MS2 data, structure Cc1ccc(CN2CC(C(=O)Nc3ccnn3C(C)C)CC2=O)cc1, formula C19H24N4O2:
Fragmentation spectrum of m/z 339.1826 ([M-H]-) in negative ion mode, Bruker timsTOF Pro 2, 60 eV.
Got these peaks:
ions <- data.frame(mz = c(82.0411, 108.0200, 136.0524, 214.0862, 178.0994, 81.0333, 162.0292, 94.0311, 134.0729, 176.0813, 160.0879),
  height = c(100, 16, 13, 8, 6, 6, 5, 4, 3, 3, 2),
  ann = c("C3H4N3-", "C4H2N3O-", "C6H6N3O-", "C13H12NO2-", "C9H12N3O-", "C5H5O-", "C7H4N3O2-", "C5H4NO-", "C7H8N3-", "C9H10N3O-", "C9H10N3-"))
Collision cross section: 197.6
